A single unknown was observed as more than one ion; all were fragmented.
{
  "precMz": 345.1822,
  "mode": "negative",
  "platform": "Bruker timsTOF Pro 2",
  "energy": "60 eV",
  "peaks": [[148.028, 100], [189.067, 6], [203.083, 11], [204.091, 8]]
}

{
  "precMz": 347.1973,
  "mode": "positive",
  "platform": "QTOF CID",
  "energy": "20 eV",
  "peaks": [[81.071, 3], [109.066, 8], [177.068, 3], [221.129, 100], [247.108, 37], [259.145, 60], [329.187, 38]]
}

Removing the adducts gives 346.1895 from 345.1822 as [M-H]-; 346.1900 from 347.1973 as [M+H]+.
Formula: C19H26N2O4
Fragments: from the [M-H]- precursor, 204.091 C11H12N2O2-; 203.083 C11H11N2O2-; 189.067 C10H9N2O2-
Smiles: CN1C(=O)C(C)(C)COc2ccc(NC(=O)CC3(O)CCCC3)cc21
